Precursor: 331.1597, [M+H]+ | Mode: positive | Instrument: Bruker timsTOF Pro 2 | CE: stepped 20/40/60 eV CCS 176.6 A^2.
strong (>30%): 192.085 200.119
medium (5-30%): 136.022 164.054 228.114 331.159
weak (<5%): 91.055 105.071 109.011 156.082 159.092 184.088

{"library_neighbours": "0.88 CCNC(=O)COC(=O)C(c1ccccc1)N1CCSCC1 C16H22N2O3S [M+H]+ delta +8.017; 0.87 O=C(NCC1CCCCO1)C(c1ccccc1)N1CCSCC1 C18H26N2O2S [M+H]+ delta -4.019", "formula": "C17H22N4OS", "fragments": "228.114 C13H14N3O+, 200.119 C12H14N3+, 192.085 C11H14NS+, 164.054 C9H10NS+, 159.092 C10H11N2+", "rdbe": "9", "smiles": "Cc1cc(NC(=O)C(c2ccccc2)N2CCSCC2)n(C)n1", "name": "N-(1,3-dimethyl-1H-pyrazol-5-yl)-2-phenyl-2-(thiomorpholin-4-yl)acetamide"}
